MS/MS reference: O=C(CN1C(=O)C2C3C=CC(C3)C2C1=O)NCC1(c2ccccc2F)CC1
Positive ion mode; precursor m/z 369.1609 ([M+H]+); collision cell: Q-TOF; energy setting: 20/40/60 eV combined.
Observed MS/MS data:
	109.0457,"94"
	110.0246,"79"
	121.0457,"16"
	134.0536,"14"
	149.0771,"100"
	155.0460,"38"
	166.1037,"22"
	176.0714,"22"
	204.0663,"14"
	303.1145,"74"
	369.1617,"44"
